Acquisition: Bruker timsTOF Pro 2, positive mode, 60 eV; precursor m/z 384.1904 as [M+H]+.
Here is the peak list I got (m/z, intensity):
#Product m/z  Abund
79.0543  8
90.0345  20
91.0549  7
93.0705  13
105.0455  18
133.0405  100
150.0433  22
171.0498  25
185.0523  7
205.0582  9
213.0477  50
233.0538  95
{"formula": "C19H24F3N3O2", "groups": "urea, pyridine, piperidine, trifluoromethyl", "smiles": "O=C(NCc1ccnc(OCC(F)(F)F)c1)N1CCCC2(CC=CCC2)C1"}
